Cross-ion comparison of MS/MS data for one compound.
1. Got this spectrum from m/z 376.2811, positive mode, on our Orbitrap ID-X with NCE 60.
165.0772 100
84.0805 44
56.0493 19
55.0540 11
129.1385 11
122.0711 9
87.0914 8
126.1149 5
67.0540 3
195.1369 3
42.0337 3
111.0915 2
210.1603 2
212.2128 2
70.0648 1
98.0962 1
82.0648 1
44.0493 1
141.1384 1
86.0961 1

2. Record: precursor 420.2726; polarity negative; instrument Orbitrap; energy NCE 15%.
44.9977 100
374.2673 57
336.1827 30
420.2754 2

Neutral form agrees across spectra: 375.2738 from 376.2811 as [M+H]+, 375.2744 from 420.2726 as [M+HCOO]-.
Formula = C19H33N7O
Fragments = from the [M+H]+ precursor, 165.0772 C7H9N4O+, 129.1385 C7H17N2+, 84.0805 C5H10N+, 56.0493 C3H6N+, 55.0540 C4H7+
Smiles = CC(C)N1CCN(C2CCN(C(=O)NC3CCc4ncnn4C3)CC2)CC1
